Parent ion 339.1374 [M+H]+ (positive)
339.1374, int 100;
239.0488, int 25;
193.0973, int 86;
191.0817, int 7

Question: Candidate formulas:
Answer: C16H22N2O4S (+0.3 ppm), C11H23ClN6O2S (+2.8 ppm), C10H23N6O3PS (+3.3 ppm); 34 CHNOPSFCl formulas within 5 ppm
Question: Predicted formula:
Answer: C16H22N2O4S
Question: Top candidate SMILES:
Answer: CN1CCOc2ccc(NS(=O)(=O)C3CCCCC3)cc2C1=O
Question: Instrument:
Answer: Orbitrap ID-X
Question: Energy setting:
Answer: NCE 20%
